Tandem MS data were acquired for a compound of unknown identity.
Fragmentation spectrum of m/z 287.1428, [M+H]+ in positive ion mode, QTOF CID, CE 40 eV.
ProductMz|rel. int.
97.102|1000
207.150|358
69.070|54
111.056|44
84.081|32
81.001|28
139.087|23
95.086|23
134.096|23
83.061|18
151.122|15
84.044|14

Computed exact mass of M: 286.1351
Best-matching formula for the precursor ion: C13H23N2O3S+
MS2 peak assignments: 207.150 C12H19N2O+; 97.102 C7H13+; 69.070 C5H9+
Suggest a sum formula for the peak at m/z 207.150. C12H19N2O+
Neutral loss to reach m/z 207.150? CH4O2S
Provide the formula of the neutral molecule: C13H22N2O3S
RDB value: 4
Deduced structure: CCC1(c2nc(C(C)(C)S(C)(=O)=O)no2)CCCC1
What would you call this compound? 5-(1-ethylcyclopentyl)-3-(2-methanesulfonylpropan-2-yl)-1,2,4-oxadiazole
